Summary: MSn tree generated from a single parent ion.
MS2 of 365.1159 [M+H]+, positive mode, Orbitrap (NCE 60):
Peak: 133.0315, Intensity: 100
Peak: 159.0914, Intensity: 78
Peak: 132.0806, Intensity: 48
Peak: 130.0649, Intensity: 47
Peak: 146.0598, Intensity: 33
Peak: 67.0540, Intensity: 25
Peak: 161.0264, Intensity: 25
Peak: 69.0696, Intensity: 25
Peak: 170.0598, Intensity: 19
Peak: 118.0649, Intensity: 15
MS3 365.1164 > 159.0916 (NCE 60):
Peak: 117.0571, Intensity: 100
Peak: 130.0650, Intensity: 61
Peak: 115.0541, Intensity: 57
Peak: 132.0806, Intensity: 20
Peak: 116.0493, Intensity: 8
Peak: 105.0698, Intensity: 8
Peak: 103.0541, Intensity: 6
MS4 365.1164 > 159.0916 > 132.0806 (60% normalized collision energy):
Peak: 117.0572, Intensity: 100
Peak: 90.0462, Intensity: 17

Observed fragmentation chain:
C17H21N2O5S+ -(C7H10O5S)-> C10H11N2+ -(CHN)-> C9H10N+
{"formula": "C17H20N2O5S", "smiles": "C(=O)(O)C(Cc1c[nH]c2ccccc12)NC(=O)CC1CCS(=O)(=O)C1"}
